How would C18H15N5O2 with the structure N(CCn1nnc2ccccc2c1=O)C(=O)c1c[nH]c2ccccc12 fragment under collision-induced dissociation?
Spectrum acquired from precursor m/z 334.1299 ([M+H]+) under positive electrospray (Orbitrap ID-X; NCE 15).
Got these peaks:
```
144.044 [20%] C9H6NO+
163.087 [44%]
164.071 [4%]
186.103 [100%]
187.087 [92%] C11H11N2O+
220.076 [3%]
263.081 [15%]
```
